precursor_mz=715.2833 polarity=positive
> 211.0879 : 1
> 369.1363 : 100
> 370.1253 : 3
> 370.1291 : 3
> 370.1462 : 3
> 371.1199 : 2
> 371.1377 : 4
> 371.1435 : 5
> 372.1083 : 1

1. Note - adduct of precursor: [2M+Na]+
2. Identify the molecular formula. C17H22N4O2S
3. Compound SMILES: CCN(CC)C(=O)C1CSCN1C(=O)Cc1cn2ccccc2n1
4. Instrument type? Bruker timsTOF Pro 2
5. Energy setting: 40 eV
6. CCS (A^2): 246.4
